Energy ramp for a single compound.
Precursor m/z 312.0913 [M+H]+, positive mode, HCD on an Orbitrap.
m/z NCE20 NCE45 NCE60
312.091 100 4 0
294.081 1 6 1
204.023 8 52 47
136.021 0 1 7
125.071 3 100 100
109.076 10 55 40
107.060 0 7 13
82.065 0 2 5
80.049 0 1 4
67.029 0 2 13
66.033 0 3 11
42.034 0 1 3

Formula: C15H13N5OS
Any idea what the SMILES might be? c1c(C)nc(C(=O)Nc2nc(-c3ccccn3)cs2)nc1C
